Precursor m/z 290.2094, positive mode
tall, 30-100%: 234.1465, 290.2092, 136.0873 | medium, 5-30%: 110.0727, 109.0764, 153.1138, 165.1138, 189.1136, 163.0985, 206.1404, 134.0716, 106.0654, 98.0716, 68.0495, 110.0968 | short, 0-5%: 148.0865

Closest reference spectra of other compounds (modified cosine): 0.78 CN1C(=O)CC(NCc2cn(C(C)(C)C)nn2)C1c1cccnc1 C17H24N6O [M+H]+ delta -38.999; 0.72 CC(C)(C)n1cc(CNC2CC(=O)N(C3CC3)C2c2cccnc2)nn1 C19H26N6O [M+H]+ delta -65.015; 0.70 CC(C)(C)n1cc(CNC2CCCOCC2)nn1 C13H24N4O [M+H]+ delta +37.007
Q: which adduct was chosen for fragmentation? [M+H]+
Exact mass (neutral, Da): 289.2015
Candidate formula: C14H23N7
Characteristic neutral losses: C4H8 (butene) to 234.1465
Resolved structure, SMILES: Cc1nc2n(n1)CC(NCc1cn(C(C)(C)C)nn1)CC2
MS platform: Bruker timsTOF Pro 2
Which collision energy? 20/40/60 eV combined
Collision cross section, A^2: 170.1
